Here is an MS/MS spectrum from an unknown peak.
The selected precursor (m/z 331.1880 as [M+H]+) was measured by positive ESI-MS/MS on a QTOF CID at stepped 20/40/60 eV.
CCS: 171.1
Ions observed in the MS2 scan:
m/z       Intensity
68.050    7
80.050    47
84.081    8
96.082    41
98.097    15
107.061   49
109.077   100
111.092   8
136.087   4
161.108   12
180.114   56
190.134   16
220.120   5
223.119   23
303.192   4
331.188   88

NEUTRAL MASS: 330.1804
PRECURSOR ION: C16H23N6O2+
FRAGMENTS: 223.119 C10H15N4O2+, 190.134 C11H16N3+, 180.114 C9H14N3O+, 109.077 C6H9N2+, 107.061 C6H7N2+, 98.097 C6H12N+, 96.082 C6H10N+, 80.050 C5H6N+
FORMULA: C16H22N6O2
RDBE: 9
GROUPS: lactam, secondary amine, pyrimidine
SMILES: C1CCC(NCc2cnc(C)nc2)C(=O)N(Cc2nc(C)no2)C1
NAME: 1-[(3-methyl-1,2,4-oxadiazol-5-yl)methyl]-3-{[(2-methylpyrimidin-5-yl)methyl]amino}azepan-2-one
